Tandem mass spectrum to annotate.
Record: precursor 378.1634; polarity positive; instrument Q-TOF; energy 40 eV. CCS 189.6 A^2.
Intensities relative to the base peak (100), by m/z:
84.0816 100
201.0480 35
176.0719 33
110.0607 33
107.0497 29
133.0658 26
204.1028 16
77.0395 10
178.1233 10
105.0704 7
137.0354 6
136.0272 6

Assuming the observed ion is [M+H]+, M is 378.1634 - 1.0073 = 377.1561 Da.
Elemental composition C19H21F2N3O3 (+2.7 ppm, RDBE 10), picked from 94 formulas within 10 ppm.
Diagnostic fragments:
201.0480 C8H7F2N2O2+, loss of C11H15NO
136.0272 C6H4N2O2+, loss of C13H18F2NO
107.0497 C7H7O+, loss of C12H15F2N3O2
105.0704 C8H9+, loss of C11H13F2N3O3
84.0816 C5H10N+, loss of C14H12F2N2O3; tetrahydropyridinium (piperidine type)
Final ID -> O=C(Nc1cccnc1OCC(F)F)N1CCC(Oc2ccccc2)CC1 | C19H21F2N3O3
